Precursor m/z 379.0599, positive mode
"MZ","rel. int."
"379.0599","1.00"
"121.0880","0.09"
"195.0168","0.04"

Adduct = [M+H]+
Neutral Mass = 378.0530
Formula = C17H18N2O2S3
Fragments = 195.0168 C9H9NS2+, 121.0880 C8H11N+
Groups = aniline nitrogen; sulfonamide; benzene ring; thiophene; thiazole
Smiles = c1(-c2cc(S(=O)(=O)Nc3ccccc3CC)c(C)s2)nc(C)cs1
Instrument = Orbitrap ID-X
Collision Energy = 20% (normalized)
